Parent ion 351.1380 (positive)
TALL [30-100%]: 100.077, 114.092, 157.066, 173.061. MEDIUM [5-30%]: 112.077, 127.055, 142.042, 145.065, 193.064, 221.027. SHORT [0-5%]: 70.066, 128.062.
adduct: [M+H]+
neutral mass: 350.1300
candidate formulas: C17H22N2O4S (+2.0 ppm), C11H22ClF3N4O3 (-7.2 ppm), C14H24Cl2N4O2 (+8.8 ppm); 81 CHNOPSFCl formulas within 10 ppm
formula: C17H22N2O4S
fragments: 221.027 C11H9O3S+, 193.064 C6H13N2O3S+, 157.066 C11H9O+, 145.065 C10H9O+, 142.042 C10H6O+, 127.055 C10H7+, 114.092 C6H12NO+, 100.077 C5H10NO+
name: 4-methoxy-N-[2-(morpholin-4-yl)ethyl]naphthalene-1-sulfonamide
smiles: c12ccccc1c(OC)ccc2S(=O)(=O)NCCN1CCOCC1
instrument: Bruker timsTOF Pro 2
collision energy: 40 eV
ccs: 180.7
